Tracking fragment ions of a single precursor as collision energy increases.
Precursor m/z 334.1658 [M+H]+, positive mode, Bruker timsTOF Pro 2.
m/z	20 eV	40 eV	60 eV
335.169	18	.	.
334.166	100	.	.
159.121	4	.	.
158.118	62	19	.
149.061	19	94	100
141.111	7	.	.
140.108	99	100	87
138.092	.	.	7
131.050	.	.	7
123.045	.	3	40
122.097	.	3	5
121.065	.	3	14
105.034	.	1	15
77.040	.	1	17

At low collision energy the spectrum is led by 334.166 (C18H24NO5+); at high energy, 149.061 (C9H9O2+) takes over.
Peak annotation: 158.118 C8H16NO2+; 149.061 C9H9O2+; 140.108 C8H14NO+; 123.045 C7H7O2+; 121.065 C8H9O+; 105.034 C7H5O+; 77.040 C6H5+
From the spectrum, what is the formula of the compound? C18H23NO5
Translate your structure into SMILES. O=C(O)CCC1CCCCN1C(=O)Cc1ccc2c(c1)OCCO2
So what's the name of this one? 3-{1-[2-(2,3-dihydro-1,4-benzodioxin-6-yl)acetyl]piperidin-2-yl}propanoic acid
